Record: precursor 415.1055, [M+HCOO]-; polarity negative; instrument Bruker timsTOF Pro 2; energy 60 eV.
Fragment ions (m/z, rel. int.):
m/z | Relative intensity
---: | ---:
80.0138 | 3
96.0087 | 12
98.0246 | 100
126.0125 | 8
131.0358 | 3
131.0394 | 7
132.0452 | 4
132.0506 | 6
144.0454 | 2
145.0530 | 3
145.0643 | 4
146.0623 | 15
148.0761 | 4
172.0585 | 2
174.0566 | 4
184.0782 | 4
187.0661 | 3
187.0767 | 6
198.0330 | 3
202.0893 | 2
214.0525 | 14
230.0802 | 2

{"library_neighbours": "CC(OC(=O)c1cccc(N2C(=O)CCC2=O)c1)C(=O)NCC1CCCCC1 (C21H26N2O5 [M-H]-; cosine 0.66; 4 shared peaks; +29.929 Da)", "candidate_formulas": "C14H14N10OS (+0.1 ppm), C20H19ClN2O3 (-3.0 ppm), C18H20F2O4S (+6.1 ppm), C16H20F2N4S2 (-6.6 ppm), C9H11F5N10O (+9.6 ppm); 130 CHNOPSFCl formulas within 10 ppm", "formula": "C20H19ClN2O3", "fragments": "214.0525 C12H8NO3-, 146.0623 C9H8NO-, 126.0125 C6H5ClN-, 98.0246 C4H4NO2-, 96.0087 C4H2NO2-", "smiles": "O=C(C1CC(=O)N(c2ccccc2Cl)C1)N1CCc2c(O)cccc2C1"}
